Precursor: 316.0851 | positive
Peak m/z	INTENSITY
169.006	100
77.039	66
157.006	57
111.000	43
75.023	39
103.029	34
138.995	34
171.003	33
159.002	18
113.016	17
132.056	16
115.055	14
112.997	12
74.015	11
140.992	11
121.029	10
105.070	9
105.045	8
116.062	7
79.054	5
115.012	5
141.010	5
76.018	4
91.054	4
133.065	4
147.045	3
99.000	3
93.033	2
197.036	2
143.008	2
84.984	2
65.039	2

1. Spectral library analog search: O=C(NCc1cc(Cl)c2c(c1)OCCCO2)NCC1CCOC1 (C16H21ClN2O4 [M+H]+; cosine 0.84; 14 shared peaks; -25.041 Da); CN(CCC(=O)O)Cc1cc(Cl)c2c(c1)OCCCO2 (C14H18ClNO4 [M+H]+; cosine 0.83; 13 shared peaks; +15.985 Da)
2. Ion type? [M+H]+
3. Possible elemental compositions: C16H14ClN3O2 (+1.2 ppm), C11H17ClF3N3S (-1.8 ppm), C10H19Cl2N3O4 (+8.1 ppm), C12H18N3O3PS (-9.0 ppm), C19H10FN3O (-9.4 ppm); 56 CHNOPSFCl formulas within 10 ppm
4. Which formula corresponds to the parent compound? C16H14ClN3O2
5. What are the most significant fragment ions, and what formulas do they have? 169.006 C8H6ClO2+; 157.006 C7H6ClO2+; 111.000 C6H4Cl+; 77.039 C6H5+; 75.023 C6H3+
6. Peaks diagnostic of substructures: 77.039 = phenyl
7. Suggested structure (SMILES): N#Cc1ccc(NCc2cc(Cl)c3c(c2)OCCCO3)nc1
8. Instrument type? Bruker timsTOF Pro 2
9. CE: 60 eV
10. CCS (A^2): 176.5
